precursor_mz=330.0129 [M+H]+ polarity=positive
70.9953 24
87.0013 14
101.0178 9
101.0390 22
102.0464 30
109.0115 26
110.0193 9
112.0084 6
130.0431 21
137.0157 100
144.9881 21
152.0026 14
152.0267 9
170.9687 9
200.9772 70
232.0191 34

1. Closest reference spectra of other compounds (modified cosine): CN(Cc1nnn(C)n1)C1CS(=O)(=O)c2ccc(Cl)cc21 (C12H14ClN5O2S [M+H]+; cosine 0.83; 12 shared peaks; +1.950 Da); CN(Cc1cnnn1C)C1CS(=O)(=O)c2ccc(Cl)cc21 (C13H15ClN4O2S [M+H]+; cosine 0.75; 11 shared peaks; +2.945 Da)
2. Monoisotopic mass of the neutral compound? 329.0059
3. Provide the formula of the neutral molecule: C12H12ClN3O2S2
4. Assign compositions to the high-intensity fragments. 232.0191 C9H11ClNO2S+; 200.9772 C8H6ClO2S+; 137.0157 C8H6Cl+; 109.0115 C6H5S+; 102.0464 C8H6+
5. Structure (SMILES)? CN(Cc1csnn1)C1CS(=O)(=O)c2ccc(Cl)cc21
6. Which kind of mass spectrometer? Bruker timsTOF Pro 2
7. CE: 40 eV
8. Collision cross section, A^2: 168.0
